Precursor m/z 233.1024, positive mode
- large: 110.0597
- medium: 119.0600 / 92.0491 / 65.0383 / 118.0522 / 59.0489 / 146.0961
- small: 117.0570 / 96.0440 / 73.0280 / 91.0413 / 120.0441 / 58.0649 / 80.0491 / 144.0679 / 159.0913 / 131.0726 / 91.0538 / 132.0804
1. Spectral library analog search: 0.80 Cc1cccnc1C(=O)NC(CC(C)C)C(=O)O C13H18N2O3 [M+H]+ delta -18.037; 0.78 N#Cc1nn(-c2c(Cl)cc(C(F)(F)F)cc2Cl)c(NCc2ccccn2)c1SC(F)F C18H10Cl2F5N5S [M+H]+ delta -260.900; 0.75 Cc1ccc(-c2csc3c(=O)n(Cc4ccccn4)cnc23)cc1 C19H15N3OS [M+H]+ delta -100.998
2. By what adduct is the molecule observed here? [M+H]+
3. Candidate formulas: C6H13ClN8 (-0.2 ppm), C6H12F4N4O (+1.7 ppm), C11H20OS2 (-1.9 ppm), C11H12N4O2 (-3.9 ppm); 6 CHNOPSFCl formulas within 5 ppm
4. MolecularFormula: C11H12N4O2
5. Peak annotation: 59.0489 C3H7O+
6. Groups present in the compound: carboxylic acid; pyridine
7. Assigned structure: n1ccccc1-c1cn(C(C)(C)C(=O)O)nn1
8. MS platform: Orbitrap ID-X
9. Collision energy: 60% (normalized)
